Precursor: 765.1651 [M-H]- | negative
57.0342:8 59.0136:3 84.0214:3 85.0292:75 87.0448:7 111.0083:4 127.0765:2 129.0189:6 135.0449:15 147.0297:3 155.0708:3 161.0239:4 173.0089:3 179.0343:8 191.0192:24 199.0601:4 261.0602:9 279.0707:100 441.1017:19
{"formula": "C37H34O18", "precursor_ion": "C37H33O18-", "fragments": "441.1017 C19H21O12-; 199.0601 C9H11O5-; 179.0343 C9H7O4-; 135.0449 C8H7O2-; 129.0189 C5H5O4-; 87.0448 C4H7O2-; 85.0292 C4H5O2-; 57.0342 C3H5O-", "class": "Organic acids and derivatives > Carboxylic acids and derivatives > Hexacarboxylic acids and derivatives", "smiles": "CC(C)C(=O)OC(C(=O)O)C(OC(=O)C=Cc1ccc(O)c(O)c1)C(OC(=O)C=Cc1ccc(O)c(O)c1)C(OC(=O)C=Cc1ccc(O)c(O)c1)C(=O)O", "instrument": "Orbitrap ID-X", "collision_energy": "merged NCE 20/30/60"}
